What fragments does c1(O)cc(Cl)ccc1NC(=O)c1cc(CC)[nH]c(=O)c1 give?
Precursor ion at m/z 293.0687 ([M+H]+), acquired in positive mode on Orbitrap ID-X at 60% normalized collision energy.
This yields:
79.0539/416
94.0648/178
95.0488/307
98.9992/167
104.0491/233
122.0596/218
123.0675/1000
155.0574/177
